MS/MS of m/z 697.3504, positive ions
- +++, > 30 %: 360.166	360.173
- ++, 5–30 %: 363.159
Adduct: [2M+Na]+
Neutral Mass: 337.1790
Formula: C20H23N3O2
Instrument: Bruker timsTOF Pro 2
Collision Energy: 20 eV
Ccs: 256.8
